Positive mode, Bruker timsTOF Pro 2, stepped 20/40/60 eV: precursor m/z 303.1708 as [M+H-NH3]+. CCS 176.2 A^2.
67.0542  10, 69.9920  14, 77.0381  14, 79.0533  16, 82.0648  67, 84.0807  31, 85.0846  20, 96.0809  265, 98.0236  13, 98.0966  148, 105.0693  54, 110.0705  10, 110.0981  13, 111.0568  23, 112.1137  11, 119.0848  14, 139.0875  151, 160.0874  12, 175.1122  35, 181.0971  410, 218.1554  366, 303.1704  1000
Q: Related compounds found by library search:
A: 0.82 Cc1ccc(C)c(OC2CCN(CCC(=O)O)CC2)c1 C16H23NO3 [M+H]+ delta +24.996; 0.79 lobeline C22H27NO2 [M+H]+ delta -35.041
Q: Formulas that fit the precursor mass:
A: C17H25N3O3 (+1.5 ppm), C15H22FN7 (-6.3 ppm), C17H25F4N (-7.0 ppm), C14H29N3O3S (-9.1 ppm); 17 CHNOPSFCl formulas within 10 ppm
Q: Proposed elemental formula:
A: C17H25N3O3
Q: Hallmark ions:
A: 84.0807 = tetrahydropyridinium (piperidine type)
Q: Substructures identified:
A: amide, imide, tertiary amine, urea, benzene ring, piperidine
Q: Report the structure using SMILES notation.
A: Cc1ccc(C)c(OC2CCN(CCC(=O)NC(N)=O)CC2)c1
